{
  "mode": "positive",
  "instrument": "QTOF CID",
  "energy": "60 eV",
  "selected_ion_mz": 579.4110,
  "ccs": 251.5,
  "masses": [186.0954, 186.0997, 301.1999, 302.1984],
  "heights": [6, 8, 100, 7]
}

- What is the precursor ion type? [2M+Na]+
- Neutral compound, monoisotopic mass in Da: 278.2107
- Which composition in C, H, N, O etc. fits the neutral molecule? C15H26N4O
- Write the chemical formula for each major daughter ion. 301.1999 C15H26N4NaO+; 186.0997 C9H13N3Na+
- Structure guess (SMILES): CC(C)C(C(=O)N1CCC(c2c[nH]cn2)CC1)N(C)C
